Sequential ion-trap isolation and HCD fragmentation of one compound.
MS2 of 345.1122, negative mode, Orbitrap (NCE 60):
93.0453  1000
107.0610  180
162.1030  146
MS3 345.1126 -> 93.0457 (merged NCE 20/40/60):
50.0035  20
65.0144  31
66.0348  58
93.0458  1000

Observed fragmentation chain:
C17H18ClN4O2- -(C12H13ClN2O2)-> C5H5N2-
Question: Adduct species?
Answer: [M-H]-
Question: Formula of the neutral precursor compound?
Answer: C17H19ClN4O2
Question: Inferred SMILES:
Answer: COc1cc(NC(=O)N2CCN(c3ccncc3)CC2)ccc1Cl
